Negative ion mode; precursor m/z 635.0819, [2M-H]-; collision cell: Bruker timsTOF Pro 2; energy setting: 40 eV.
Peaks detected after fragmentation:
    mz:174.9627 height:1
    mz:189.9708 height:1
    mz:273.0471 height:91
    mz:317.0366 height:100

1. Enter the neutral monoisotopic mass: 318.0441
2. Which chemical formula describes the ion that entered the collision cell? C24H29Cl2N4O8S2-
3. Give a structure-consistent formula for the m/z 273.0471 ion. C11H14ClN2O2S-
4. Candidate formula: C12H15ClN2O4S
5. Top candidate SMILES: O=S(=O)(c1ccc(Cl)cc1)N1CCN(CC(=O)O)CC1
